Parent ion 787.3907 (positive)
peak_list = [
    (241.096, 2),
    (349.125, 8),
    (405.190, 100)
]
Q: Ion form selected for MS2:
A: [2M+Na]+
Q: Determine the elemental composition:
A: C21H26N4O3
Q: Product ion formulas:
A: 405.190 C21H26N4NaO3+
Q: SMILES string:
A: Cc1cc(C(=O)N2CCc3c(cccc3N3CCOC3=O)C2)nn1C(C)(C)C
Q: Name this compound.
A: 3-[2-(1-tert-butyl-5-methyl-1H-pyrazole-3-carbonyl)-1,2,3,4-tetrahydroisoquinolin-5-yl]-1,3-oxazolidin-2-one
Q: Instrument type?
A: Bruker timsTOF Pro 2
Q: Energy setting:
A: 60 eV
Q: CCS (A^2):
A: 271.6
